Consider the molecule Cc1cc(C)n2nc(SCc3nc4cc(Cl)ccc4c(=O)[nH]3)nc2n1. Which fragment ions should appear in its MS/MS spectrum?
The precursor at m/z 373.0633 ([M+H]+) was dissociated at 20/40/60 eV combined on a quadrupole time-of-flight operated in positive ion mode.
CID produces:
[
107.0608 [40]
138.0109 [40]
149.0830 [153] (C7H9N4+)
154.0061 [60]
163.0064 [36] (C8H4ClN2+)
163.9904 [86] (C8H3ClNO+)
166.0061 [123]
181.0173 [285]
193.0552 [53]
224.9894 [597] (C9H6ClN2OS+)
340.0848 [80]
373.0651 [1000] (C16H14ClN6OS+)
]
Collision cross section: 183.0
